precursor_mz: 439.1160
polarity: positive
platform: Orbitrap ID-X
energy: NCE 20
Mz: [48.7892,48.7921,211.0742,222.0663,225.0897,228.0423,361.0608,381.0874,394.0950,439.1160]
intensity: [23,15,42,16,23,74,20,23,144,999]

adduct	[M+H]+
neutral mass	438.1095
candidate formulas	C13H23N6O7PS (+0.2 ppm), C22H19ClN4O4 (-1.7 ppm), C14H25F2O11P (-3.5 ppm), C15H23F5N2O3S2 (+3.9 ppm), C17H15N10O3P (+4.8 ppm); 148 CHNOPSFCl formulas within 5 ppm
formula	C22H19ClN4O4
fragments	394.0950 C21H17ClN3O3+; 228.0423 C10H11ClNO3+
groups	amide, methoxy, aniline nitrogen, benzene ring, pyridine, aryl chloride
smiles	COc1cc(CNc2cccc(-c3nc4ncccc4o3)c2)cc(Cl)c1OCC(N)=O
